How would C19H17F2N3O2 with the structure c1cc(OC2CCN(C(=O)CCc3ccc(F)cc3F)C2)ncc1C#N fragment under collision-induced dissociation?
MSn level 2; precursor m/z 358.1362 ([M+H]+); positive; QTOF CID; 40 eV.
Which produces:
68.0501 3 C4H6N+
70.0657 100 C4H8N+
101.0389 5 C8H5+
103.0294 9 C6H3N2+
111.0685 13 C6H9NO+
121.0410 38
127.0358 60 C7H5F2+
141.0516 69 C8H7F2+
161.0714 4 C9H9N2O+
173.0712 6 C10H9N2O+
238.1044 29 C13H14F2NO+
CCS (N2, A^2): 186.3
